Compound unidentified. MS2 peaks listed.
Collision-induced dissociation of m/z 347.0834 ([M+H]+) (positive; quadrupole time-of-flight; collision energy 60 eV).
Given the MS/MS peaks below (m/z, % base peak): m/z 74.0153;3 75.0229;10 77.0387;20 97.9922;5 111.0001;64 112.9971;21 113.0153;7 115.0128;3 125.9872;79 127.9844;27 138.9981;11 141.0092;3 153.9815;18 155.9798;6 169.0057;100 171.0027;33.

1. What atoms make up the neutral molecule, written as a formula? C14H19ClN2O4S
2. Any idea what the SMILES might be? COc1cc(Cl)ccc1C(=O)N1CCCC(CS(N)(=O)=O)C1
